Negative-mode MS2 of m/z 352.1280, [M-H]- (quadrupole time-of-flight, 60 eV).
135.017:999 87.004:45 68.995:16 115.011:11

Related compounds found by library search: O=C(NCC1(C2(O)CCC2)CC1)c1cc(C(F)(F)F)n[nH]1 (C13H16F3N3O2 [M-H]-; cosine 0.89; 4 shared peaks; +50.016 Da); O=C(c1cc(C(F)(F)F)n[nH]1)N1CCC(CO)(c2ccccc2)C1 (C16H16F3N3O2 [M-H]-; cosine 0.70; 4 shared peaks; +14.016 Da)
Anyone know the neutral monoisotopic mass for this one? 353.1351
Which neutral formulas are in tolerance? C12H24N3O7P (+0.3 ppm), C17H18F3N3O2 (+0.5 ppm), C15H15N9O2 (+1.1 ppm), C14H22ClF6N (+2.2 ppm), C19H19N3O4 (-6.5 ppm); 66 CHNOPSFCl formulas within 10 ppm
Suggest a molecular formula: C17H18F3N3O2
PRECURSOR_FORMULA: C17H17F3N3O2-
What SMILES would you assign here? C(c1ccccc1C(=O)O)N1CCC(n2ccc(C(F)(F)F)n2)CC1
